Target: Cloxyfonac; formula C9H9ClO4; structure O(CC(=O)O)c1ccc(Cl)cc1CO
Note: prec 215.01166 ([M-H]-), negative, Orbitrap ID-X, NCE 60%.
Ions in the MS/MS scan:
strong (>30%): 126.99539 154.99049
weak (<5%): 91.01862 157.00612
